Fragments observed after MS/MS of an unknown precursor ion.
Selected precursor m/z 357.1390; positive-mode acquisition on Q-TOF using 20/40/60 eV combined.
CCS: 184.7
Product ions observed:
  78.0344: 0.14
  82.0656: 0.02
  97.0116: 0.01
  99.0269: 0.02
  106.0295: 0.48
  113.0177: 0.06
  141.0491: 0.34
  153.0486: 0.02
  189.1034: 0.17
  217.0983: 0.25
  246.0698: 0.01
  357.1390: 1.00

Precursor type [M+H]+; M(neutral) = 357.1390 - 1.0073 = 356.1317 Da.
84 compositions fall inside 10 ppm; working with C18H20N4O2S (+2.9 ppm; RDBE 11).
The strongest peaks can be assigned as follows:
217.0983 C12H13N2O2+, loss of C6H8N2S
189.1034 C11H13N2O+, loss of C7H8N2OS
141.0491 C6H9N2S+, loss of C12H12N2O2
113.0177 C4H5N2S+, loss of C14H16N2O2
106.0295 C6H4NO+, loss of C12H17N3OS
78.0344 C5H4N+, loss of C13H17N3O2S
Final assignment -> N-(4-cyclopropyl-1,3-thiazol-2-yl)-1-(pyridine-4-carbonyl)piperidine-3-carboxamide, C18H20N4O2S, O=C(Nc1nc(C2CC2)cs1)C1CCCN(C(=O)c2ccncc2)C1
